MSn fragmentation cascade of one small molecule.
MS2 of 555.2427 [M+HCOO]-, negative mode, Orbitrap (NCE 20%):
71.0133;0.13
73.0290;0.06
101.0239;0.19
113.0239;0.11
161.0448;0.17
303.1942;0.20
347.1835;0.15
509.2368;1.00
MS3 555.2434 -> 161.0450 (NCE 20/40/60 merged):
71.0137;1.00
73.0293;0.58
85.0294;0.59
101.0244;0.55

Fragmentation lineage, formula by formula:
C27H39O12- -(C21H30O7)-> C6H9O5-
Q: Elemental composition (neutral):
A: C26H38O10
Q: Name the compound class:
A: Prenol lipids / Terpene glycosides
Q: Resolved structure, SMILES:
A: C1(=C)CCC2C(C)(COC3OC(CO)C(O)C(O)C3O)C(O)CCC2(C)C1C(=O)CC1=CCOC1=O
